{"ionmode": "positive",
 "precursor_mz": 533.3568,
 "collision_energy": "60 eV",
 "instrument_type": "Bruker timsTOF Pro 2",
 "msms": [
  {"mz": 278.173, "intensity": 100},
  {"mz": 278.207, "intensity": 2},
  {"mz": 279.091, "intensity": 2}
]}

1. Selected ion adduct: [2M+Na]+
2. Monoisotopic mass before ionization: 255.1834
3. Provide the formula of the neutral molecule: C14H25NO3
4. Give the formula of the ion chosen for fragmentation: C28H50N2NaO6+
5. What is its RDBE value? 3
